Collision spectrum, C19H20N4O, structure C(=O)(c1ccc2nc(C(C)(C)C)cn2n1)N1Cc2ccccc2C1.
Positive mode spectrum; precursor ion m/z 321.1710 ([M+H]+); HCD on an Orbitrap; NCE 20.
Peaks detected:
**BIG PEAKS (>30%)** 105.0333, 321.1708 [C19H21N4O+]
**MID-SIZE PEAKS (5-30%)** 172.0757
**SMALL PEAKS (<5%)** 146.0600 [C9H8NO+]
